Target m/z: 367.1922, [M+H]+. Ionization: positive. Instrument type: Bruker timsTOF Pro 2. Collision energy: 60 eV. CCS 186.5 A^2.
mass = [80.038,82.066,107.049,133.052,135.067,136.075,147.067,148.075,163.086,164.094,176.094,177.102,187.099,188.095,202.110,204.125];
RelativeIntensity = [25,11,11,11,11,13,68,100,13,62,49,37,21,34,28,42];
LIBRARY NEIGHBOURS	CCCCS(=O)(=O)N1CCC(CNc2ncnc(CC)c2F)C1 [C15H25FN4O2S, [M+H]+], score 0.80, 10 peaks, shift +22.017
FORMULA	C16H26N6O2S
RDBE	7
GROUPS	sulfonamide, pyrrolidine, pyrazole, pyrimidine
SMILES	CCCCS(=O)(=O)N1CCC(CNc2nc(C)nc3c2cnn3C)C1
